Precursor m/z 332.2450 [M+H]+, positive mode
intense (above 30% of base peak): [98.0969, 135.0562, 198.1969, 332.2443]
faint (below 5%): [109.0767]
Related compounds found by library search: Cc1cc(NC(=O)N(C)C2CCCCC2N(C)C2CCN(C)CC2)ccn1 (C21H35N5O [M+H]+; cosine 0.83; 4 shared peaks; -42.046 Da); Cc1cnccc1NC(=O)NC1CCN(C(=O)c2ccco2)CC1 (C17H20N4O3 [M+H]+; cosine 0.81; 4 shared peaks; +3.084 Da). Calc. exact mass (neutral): 331.2372. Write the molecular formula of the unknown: C18H29N5O. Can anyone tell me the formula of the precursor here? C18H30N5O+. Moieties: tertiary amine; urea; pyridine; piperidine. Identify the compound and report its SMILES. C1CC(NC(=O)Nc2ccc(C)nc2)CCN1C1CCN(C)CC1. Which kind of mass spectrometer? Bruker timsTOF Pro 2. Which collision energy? 20/40/60 eV combined. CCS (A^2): 187.4.
